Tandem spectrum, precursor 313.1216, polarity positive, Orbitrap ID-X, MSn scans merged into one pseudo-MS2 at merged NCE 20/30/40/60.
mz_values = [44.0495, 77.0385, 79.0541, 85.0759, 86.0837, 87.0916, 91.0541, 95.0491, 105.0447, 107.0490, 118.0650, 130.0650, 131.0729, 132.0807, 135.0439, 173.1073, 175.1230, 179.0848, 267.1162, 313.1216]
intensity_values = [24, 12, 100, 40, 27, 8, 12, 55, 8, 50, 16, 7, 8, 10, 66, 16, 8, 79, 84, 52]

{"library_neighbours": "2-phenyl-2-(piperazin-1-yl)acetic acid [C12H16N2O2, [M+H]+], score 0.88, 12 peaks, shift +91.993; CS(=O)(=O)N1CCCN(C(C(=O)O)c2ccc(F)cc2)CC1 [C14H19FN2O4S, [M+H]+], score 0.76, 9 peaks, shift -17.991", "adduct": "[M+H]+", "candidate_formulas": "C14H20N2O4S (-0.2 ppm), C12H22F2N2OS2 (+0.5 ppm), C14H18ClFN4O (-3.2 ppm); 24 CHNOPSFCl formulas within 5 ppm", "formula": "C14H20N2O4S", "diagnostic_ions": "91.0541 = benzyl/tropylium; 77.0385 = phenyl", "smiles": "O=S(=O)(CC)N1CCN(C(C(=O)O)c2ccccc2)CC1"}
